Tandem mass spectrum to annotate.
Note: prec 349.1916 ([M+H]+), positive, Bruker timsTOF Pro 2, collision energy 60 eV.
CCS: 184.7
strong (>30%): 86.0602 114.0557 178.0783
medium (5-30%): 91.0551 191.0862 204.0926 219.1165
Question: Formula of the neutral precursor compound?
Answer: C22H24N2O2
Question: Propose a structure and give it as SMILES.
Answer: CC(=O)N(C)CC(=O)NCC1CC2c3ccccc3C1c1ccccc12
